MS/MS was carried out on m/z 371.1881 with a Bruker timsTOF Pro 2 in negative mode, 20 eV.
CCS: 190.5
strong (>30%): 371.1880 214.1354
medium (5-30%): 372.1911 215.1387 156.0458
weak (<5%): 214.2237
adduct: [M-H]-
formula: C23H24N4O
fragments: 214.1354 C13H16N3-, 156.0458 C10H6NO-
groups: amide, benzene ring, indole, piperidine, imidazole
name: 2-(1H-indol-3-yl)-1-[3-(5-methyl-1H-1,3-benzodiazol-2-yl)piperidin-1-yl]ethan-1-one
smiles: Cc1ccc2[nH]c(C3CCCN(C(=O)Cc4c[nH]c5ccccc45)C3)nc2c1
